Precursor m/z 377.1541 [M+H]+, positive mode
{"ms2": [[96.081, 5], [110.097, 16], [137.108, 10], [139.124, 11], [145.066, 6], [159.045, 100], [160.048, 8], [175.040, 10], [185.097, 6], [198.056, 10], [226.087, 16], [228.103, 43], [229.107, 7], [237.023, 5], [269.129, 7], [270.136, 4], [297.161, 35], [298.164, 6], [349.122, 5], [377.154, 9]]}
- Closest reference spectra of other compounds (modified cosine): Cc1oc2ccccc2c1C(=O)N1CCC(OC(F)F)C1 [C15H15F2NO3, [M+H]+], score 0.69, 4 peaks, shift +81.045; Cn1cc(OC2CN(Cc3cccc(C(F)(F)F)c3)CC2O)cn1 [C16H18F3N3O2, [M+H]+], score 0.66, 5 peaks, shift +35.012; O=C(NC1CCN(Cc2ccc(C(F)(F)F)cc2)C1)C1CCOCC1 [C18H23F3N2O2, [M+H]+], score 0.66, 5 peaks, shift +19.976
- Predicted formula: C19H24N2O4S
- Give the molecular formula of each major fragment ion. 297.161 C18H21N2O2+; 228.103 C14H14NO2+; 226.087 C14H12NO2+; 198.056 C12H8NO2+; 159.045 C10H7O2+; 139.124 C8H15N2+; 137.108 C8H13N2+; 110.097 C7H12N+
- Please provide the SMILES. CS(=O)(=O)Cc1c(C(=O)N2CCC(N3CCCC3)C2)oc2ccccc12
- MS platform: Bruker timsTOF Pro 2
- Energy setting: 40 eV
- CCS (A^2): 180.1
